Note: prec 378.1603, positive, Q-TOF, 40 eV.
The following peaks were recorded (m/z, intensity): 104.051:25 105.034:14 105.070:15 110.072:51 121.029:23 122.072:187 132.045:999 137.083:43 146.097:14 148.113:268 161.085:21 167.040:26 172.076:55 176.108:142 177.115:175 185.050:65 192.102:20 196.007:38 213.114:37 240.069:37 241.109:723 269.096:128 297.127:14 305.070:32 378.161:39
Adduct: [M+H]+
Formula: C17H23N5O3S
Smiles: CCN(CC)C(=O)c1ccc(S(=O)(=O)NCc2nncn2C2CC2)cc1
